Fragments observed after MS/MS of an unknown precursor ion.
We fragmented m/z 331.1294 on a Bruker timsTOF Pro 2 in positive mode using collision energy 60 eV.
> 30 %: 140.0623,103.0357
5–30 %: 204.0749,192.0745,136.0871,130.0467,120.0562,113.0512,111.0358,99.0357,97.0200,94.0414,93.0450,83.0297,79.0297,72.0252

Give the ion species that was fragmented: [M+H]+
From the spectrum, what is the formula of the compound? C13H14F4N6
Unsaturation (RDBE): 8
What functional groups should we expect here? aniline nitrogen; trifluoromethyl; aryl fluoride
Resolved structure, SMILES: CN(Cc1nnc2n1CC(C(F)(F)F)CC2)c1nccnc1F
